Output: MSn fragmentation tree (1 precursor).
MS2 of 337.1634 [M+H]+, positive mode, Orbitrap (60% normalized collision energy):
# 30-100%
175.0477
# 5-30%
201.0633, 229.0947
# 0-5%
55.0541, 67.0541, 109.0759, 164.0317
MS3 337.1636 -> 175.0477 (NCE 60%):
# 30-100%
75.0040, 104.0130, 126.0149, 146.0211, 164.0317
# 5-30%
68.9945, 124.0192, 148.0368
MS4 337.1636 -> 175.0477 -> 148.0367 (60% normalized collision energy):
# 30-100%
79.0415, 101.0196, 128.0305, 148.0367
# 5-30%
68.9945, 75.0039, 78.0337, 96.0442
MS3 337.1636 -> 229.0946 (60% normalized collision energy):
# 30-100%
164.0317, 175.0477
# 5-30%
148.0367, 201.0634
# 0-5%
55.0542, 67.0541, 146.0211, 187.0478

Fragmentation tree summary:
C17H20F3N4+ -(C10H14N2)-> C7H6F3N2+ -(CHN)-> C6H5F3N+
C17H20F3N4+ -(C6H8N2)-> C11H12F3N2+
What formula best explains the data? C17H19F3N4. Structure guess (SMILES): CN(c1ccccn1)C1CCN(c2ccc(C(F)(F)F)cn2)CC1.
